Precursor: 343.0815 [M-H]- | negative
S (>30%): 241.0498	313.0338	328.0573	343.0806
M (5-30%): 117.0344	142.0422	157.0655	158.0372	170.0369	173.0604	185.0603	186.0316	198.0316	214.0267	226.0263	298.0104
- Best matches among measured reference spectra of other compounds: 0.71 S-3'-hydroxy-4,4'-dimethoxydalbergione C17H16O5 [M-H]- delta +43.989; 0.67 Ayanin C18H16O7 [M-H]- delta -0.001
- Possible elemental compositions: C19H17FO3S (+1.5 ppm), C16H18F2O4S (-1.8 ppm), C18H16O7 (-2.4 ppm), C14H12F4N4O2 (-2.5 ppm); 52 CHNOPSFCl formulas within 5 ppm
- Give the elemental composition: C18H16O7
- Is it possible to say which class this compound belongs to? Phenylpropanoids and polyketides > Flavonoids > O-methylated flavonoids
- Biosynthetic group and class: Shikimates and Phenylpropanoids / Flavonoids
- Suggested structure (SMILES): c1cc(OC)ccc1-c1cc(=O)c2c(O)c(OC)c(O)c(OC)c2o1
- Putative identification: Nevadensin
- Detected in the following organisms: Mentha x piperita, Limnophila geoffrayi, Ocimum americanum and 27 more
- Instrument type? Orbitrap ID-X, MSn scans merged into one pseudo-MS2
- CE: stepped or merged NCE 20/30/40/60
